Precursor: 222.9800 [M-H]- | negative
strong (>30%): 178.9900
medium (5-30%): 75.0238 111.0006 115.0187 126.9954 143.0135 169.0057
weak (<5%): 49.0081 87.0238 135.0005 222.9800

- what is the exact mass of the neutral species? 223.9876
- Candidate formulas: C8H7ClF2OS (-0.6 ppm), C9H5O5P (-0.8 ppm), C10H5ClO4 (-1.6 ppm), C9H5FN2S2 (-2.4 ppm), C4H8F3O3PS (-5.0 ppm); 10 CHNOPSFCl formulas within 5 ppm
- Molecular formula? C10H5ClO4
- Annotated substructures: carboxylic acid, benzene ring, aryl chloride
- Structure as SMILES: O=C(O)c1cc(=O)c2cc(Cl)ccc2o1
- Which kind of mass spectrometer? Orbitrap ID-X, MSn scans merged into one pseudo-MS2
- CE: stepped or merged NCE 15/20/40/60
